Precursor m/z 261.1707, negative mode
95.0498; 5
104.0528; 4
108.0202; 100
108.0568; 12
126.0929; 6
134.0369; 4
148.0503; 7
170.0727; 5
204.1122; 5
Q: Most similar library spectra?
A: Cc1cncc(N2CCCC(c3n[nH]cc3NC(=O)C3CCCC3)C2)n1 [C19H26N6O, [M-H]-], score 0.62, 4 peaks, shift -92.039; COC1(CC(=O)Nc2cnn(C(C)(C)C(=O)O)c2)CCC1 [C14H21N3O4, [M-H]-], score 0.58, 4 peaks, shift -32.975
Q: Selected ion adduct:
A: [M-H]-
Q: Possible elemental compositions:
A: C14H27FOS (+5.0 ppm), C14H22N4O (-5.3 ppm), C17H26S (+9.4 ppm), C11H23FN4O2 (-9.6 ppm); 7 CHNOPSFCl formulas within 10 ppm
Q: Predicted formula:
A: C14H22N4O
Q: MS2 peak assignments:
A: 148.0503 C7H6N3O-; 108.0568 C5H6N3-; 108.0202 C4H2N3O-
Q: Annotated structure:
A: O=C(Nc1c[nH]nc1C1CCCNC1)C1CCCC1
Q: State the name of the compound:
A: N-[3-(piperidin-3-yl)-1H-pyrazol-4-yl]cyclopentanecarboxamide
Q: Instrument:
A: Bruker timsTOF Pro 2
Q: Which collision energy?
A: 60 eV
Q: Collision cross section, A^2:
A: 166.4
